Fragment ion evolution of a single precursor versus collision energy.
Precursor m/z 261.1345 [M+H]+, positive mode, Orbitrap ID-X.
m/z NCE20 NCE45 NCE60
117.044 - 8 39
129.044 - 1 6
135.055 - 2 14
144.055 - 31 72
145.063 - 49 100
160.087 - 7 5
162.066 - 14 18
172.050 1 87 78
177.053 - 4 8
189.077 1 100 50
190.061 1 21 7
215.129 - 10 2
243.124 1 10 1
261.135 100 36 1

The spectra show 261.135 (C13H17N4O2+) as the strongest signal at low energy, with 145.063 (C8H7N3+) taking its place at high energy.
- Peak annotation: 215.129 C12H15N4+, 189.077 C9H9N4O+, 172.050 C9H6N3O+, 145.063 C8H7N3+, 144.055 C8H6N3+
- Deduce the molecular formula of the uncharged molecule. C13H16N4O2
- Elucidated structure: CCC(CO)NC(=O)c1ccc2c(N)ncnc2c1
